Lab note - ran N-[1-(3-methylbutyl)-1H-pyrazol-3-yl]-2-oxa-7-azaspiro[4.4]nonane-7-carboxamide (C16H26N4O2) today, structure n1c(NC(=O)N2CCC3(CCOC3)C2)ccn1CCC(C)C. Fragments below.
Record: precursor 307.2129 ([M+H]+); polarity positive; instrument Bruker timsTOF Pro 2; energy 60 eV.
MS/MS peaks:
SMALL PEAKS:
93.071	111.081	126.056	180.114	191.129
MID-SIZE PEAKS:
77.040	79.055	81.071	82.041	91.055	128.108
BIG PEAKS:
110.036
Collision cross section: 183.0
